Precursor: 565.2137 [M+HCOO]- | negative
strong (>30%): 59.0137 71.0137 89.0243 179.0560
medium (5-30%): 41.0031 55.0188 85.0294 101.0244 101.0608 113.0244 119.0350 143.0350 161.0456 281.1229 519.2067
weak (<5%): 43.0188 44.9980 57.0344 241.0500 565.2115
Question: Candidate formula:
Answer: C23H36O13
Question: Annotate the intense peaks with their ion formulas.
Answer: 179.0560 C6H11O6-, 71.0137 C3H3O2-, 59.0137 C2H3O2-
Question: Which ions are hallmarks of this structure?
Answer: 113.0244 = hexuronic-acid or hexose ring fragment; 59.0137 = acetate or sugar cross-ring ion
Question: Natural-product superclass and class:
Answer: Terpenoids; Monoterpenoids
Question: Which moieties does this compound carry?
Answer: ester, alcohol, glycoside
Question: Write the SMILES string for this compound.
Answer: CC(=O)OCC1(O)C(O)CC2C(COC3OC(CO)C(O)C(O)C3O)=COC(OC(=O)CC(C)C)C21
Question: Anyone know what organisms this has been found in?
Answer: Viburnum suspensum
Question: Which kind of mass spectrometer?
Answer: Orbitrap ID-X, MSn scans merged into one pseudo-MS2
Question: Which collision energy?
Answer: stepped or merged NCE 15/20/30/40/60
